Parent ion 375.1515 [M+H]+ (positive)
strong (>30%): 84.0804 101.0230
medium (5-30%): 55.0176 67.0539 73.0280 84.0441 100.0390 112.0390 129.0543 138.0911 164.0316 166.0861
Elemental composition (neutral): C17H21F3N2O4
Which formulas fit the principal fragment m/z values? 166.0861 C9H12NO2+; 101.0230 C4H5O3+; 84.0804 C5H10N+; 73.0280 C3H5O2+; 67.0539 C5H7+
SMILES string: C(=O)(CCC(=O)OCC)N1CCC(Oc2ccc(C(F)(F)F)cn2)CC1
Instrument: Orbitrap ID-X
Which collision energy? NCE 60
